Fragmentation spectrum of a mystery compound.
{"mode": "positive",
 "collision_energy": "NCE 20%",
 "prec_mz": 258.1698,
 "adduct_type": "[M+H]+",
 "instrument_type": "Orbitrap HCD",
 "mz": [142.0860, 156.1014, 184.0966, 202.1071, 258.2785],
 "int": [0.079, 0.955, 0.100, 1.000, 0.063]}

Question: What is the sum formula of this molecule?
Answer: C13H23NO4
Question: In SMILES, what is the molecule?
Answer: COC(=O)C1(C)CCCN(C(=O)OC(C)(C)C)C1
